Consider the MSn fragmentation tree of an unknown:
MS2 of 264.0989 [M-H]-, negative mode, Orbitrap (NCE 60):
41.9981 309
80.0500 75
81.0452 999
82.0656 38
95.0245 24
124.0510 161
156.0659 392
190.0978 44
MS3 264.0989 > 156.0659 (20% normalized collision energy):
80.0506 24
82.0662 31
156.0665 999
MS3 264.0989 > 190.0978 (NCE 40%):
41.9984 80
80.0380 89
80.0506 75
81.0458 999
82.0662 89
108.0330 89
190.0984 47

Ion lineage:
C12H14N3O4- -(C5H4N2O)-> C7H10NO3-
C12H14N3O4- -(C2H2O3)-> C10H12N3O-
{"formula": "C12H15N3O4", "smiles": "Cc1nc(C(=O)N2CC3COCC3(C(=O)O)C2)c[nH]1"}
